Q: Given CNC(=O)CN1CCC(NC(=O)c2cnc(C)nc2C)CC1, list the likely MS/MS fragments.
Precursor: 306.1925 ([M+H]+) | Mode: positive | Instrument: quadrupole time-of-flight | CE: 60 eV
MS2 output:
{135.056, 100} [C7H7N2O+] {107.061, 69} [C6H7N2+] {80.050, 37} [C5H6N+] {96.081, 9} [C6H10N+] {94.029, 6} [C5H4NO+] {204.114, 3} [C11H14N3O+] {94.066, 2} [C6H8N+]
